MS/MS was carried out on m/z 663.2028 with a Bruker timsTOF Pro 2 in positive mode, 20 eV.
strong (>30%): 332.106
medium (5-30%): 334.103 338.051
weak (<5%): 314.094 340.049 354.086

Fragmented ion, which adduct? [2M+H]+
Neutral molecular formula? C18H18ClNO3
Determine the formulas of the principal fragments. 332.106 C18H19ClNO3+
Functional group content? carboxylic acid, amide, benzene ring, aryl chloride
Tentative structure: Cc1ccc(CCC(=O)Nc2cc(C(=O)O)ccc2C)cc1Cl
